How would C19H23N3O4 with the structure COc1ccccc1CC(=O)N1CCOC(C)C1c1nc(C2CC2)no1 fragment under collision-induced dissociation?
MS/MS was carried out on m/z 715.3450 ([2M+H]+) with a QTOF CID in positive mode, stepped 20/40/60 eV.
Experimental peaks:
72.082 ; intensité 74 (C4H10N+)
82.066 ; intensité 51 (C5H8N+)
91.053 ; intensité 125 (C7H7+)
100.076 ; intensité 812 (C5H10NO+)
111.056 ; intensité 35 (C5H7N2O+)
121.065 ; intensité 1000 (C8H9O+)
210.123 ; intensité 253 (C10H16N3O2+)
358.178 ; intensité 866 (C19H24N3O4+)
CCS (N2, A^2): 263.6
